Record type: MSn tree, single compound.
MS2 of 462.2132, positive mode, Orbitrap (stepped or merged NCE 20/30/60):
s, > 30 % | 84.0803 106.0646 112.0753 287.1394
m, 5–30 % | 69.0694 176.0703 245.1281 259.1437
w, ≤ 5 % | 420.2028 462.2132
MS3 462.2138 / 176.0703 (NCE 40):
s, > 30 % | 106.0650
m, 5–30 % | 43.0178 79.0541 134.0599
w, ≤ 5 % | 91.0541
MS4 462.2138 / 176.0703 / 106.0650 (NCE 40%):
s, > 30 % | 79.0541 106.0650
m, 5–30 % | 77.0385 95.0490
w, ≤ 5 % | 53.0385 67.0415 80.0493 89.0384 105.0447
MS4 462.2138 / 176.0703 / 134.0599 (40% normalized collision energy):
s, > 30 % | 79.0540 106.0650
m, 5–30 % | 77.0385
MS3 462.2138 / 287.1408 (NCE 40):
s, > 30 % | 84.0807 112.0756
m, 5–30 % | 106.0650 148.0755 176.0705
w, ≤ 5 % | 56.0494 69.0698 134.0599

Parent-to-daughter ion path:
C25H28N5O4+, minus C15H18N4O2 gives C10H10NO2+, minus C3H2O2 gives C7H8N+
C25H28N5O4+, minus C15H18N4O2 gives C10H10NO2+, minus C2H2O gives C8H8NO+
1. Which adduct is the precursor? [M+H]+
2. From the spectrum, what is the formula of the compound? C25H27N5O4
3. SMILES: CC(=O)Nc1ccc(CC(=O)N2CCCC(c3nc(-c4ccc(NC(C)=O)cc4)no3)C2)cc1
4. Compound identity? N-[4-(5-{1-[2-(4-ACETAMIDOPHENYL)ACETYL]PIPERIDIN-3-YL}-1,2,4-OXADIAZOL-3-YL)PHENYL]ACETAMIDE
